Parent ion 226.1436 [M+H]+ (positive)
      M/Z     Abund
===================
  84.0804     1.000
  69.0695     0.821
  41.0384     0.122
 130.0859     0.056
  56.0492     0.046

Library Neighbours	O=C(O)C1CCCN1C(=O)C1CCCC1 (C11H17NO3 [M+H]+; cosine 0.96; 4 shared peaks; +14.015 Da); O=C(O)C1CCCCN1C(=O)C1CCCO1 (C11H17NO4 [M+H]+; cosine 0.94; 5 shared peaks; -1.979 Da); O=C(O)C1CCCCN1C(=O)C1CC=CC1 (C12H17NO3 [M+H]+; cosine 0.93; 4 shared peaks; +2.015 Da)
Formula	C12H19NO3
Diagnostic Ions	84.0804 = tetrahydropyridinium (piperidine type)
Rdbe	4
Smiles	O=C(O)C1CCCCN1C(=O)C1CCCC1
Instrument	Orbitrap ID-X
Collision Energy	NCE 60
